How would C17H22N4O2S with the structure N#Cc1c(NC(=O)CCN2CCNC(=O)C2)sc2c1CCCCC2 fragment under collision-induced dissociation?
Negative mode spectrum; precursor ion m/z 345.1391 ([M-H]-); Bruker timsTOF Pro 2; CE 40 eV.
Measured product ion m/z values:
**+++ (>30%)** 345.1374,164.0541
**++ (5-30%)** 317.1437,288.1173,245.0763,191.0636,190.0571
**+ (<5%)** 213.1047,157.0778
CCS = 188.2
